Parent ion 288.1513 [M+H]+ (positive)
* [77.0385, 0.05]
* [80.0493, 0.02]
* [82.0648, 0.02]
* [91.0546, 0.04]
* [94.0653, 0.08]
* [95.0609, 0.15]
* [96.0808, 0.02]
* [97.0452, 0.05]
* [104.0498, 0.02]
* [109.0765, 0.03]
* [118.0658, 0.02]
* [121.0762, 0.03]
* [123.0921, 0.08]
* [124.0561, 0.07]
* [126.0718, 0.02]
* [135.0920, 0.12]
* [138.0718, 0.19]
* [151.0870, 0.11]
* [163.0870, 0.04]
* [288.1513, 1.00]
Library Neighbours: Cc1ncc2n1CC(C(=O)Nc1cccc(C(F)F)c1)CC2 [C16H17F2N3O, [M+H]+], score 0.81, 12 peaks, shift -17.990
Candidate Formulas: C18H22ClN (-0.2 ppm), C16H18FN3O (+2.2 ppm), C14H23FNO2P (-3.6 ppm), C10H20F3N3O3 (-5.8 ppm), C13H22FN3OS (-9.5 ppm); 17 CHNOPSFCl formulas within 10 ppm
Formula: C16H18FN3O
Fragments: 151.0870 C8H11N2O+; 138.0718 C8H9FN+; 135.0920 C8H11N2+; 124.0561 C7H7FN+; 123.0921 C7H11N2+; 97.0452 C6H6F+; 94.0653 C6H8N+; 77.0385 C6H5+
Smiles: Cc1ccc(F)c(NC(=O)C2CCc3cnc(C)n3C2)c1
Name: N-(2-fluoro-5-methylphenyl)-3-methyl-5H,6H,7H,8H-imidazo[1,5-a]pyridine-6-carboxamide
Instrument: Bruker timsTOF Pro 2
Collision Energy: 20/40/60 eV combined
Ccs: 170.3
